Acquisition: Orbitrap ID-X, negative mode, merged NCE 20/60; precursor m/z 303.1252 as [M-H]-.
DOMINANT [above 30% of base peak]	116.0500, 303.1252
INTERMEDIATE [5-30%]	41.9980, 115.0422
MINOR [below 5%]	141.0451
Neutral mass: 304.1324
PRECURSOR_FORMULA: C18H15N4O-
What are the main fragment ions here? 116.0500 C8H6N-, 115.0422 C8H5N-, 41.9980 CNO-
The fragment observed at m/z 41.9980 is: CNO-
Which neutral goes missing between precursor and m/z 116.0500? C10H9N3O
Any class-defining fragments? 41.9980 = cyanate
What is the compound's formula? C18H16N4O
IHD? 13
Anyone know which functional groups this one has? amide, benzene ring, indole, imidazole
Enter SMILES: Cn1cnc2cc(CNC(=O)c3ccc4cc[nH]c4c3)ccc21
Chemical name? N-[(1-METHYL-1H-1,3-BENZODIAZOL-5-YL)METHYL]-1H-INDOLE-6-CARBOXAMIDE
